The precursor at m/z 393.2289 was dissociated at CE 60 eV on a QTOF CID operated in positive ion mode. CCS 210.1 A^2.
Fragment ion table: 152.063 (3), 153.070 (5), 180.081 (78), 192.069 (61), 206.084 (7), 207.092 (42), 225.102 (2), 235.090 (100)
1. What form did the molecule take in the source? [M+H]+
2. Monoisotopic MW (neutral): 392.2212
3. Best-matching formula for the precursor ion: C23H29N4O2+
4. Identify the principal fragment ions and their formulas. 207.092 C14H11N2+, 206.084 C14H10N2+, 192.069 C13H8N2+
5. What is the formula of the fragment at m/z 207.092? C14H11N2+
6. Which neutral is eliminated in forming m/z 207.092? C9H18N2O2
7. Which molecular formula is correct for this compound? C23H28N4O2
8. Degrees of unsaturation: 12
9. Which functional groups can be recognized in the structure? amide, alcohol, tertiary amine, benzene ring, piperazine, imidazole
10. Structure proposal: Cc1cccc(-n2cnc3cc(C(=O)N4CCN(C(C)(C)CO)CC4)ccc32)c1
